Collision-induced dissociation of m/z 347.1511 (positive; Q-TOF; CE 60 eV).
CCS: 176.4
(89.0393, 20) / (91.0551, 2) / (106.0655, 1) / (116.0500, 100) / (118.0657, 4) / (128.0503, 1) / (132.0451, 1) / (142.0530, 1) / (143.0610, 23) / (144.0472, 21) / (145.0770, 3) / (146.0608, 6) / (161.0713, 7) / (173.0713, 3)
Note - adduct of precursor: [M+H]+. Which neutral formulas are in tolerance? C13H23F4N2O2P (+1.4 ppm), C20H18N4O2 (+2.4 ppm), C10H16F2N10O2 (+3.6 ppm); 71 CHNOPSFCl formulas within 10 ppm. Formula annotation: C20H18N4O2. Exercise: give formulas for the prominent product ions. 173.0713 C10H9N2O+, 161.0713 C9H9N2O+, 146.0608 C9H8NO+, 143.0610 C9H7N2+, 118.0657 C8H8N+, 116.0500 C8H6N+, 89.0393 C7H5+. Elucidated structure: Cc1cccc2c(=O)n(CC(=O)N(C)Cc3cccc(C#N)c3)cnc12.
